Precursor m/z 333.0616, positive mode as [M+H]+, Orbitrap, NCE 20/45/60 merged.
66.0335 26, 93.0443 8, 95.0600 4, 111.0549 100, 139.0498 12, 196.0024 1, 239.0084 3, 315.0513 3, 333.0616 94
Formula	C15H10F2N4OS
Fragments	315.0513 C15H9F2N4S+, 95.0600 C5H7N2+, 93.0443 C5H5N2+
Rdbe	12
Smiles	N(C(=O)c1cncc(C)n1)c1nc(-c2ccc(F)cc2F)cs1
